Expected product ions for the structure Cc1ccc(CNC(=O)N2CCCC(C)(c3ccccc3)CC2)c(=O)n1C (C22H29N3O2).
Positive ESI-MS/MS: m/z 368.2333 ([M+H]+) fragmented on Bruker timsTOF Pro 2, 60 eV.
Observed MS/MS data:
data = [(91.055, 4), (92.050, 3), (93.058, 3), (105.071, 7), (106.066, 5), (107.074, 3), (108.082, 22), (124.076, 3), (131.087, 2), (136.077, 100), (190.160, 6)]
